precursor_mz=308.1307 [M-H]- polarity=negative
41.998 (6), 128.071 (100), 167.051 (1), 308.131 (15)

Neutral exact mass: 309.1376
Possible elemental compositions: C16H20FNO4 (+1.1 ppm), C9H20FN7O2S (-1.1 ppm), C17H16FN5 (-3.2 ppm), C11H21ClFN5O2 (+3.9 ppm), C10H21FN5O3P (+4.4 ppm); 14 CHNOPSFCl formulas within 5 ppm
So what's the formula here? C16H20FNO4
Interpreted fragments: 128.071 C6H10NO2-; 41.998 CNO-
Anyone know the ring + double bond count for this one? 7
Structure, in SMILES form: C(NC(=O)C1CCCCO1)C(Cc1cccc(F)c1)C(=O)O
Instrument: Orbitrap ID-X
CE: 30% (normalized)
